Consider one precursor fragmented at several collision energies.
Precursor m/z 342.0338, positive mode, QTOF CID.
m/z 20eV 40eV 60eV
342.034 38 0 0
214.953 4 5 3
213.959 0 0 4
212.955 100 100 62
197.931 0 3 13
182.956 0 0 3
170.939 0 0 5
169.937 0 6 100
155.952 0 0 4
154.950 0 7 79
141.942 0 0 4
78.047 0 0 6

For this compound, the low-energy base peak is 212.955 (C8H6BrO2+) and the high-energy base peak is 169.937 (C6H3BrO+).
How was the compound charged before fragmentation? [M+H]+
So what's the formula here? C14H16BrNO4
What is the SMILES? COc1cc(Br)ccc1C(=O)N1CCC(C)(C(=O)O)C1
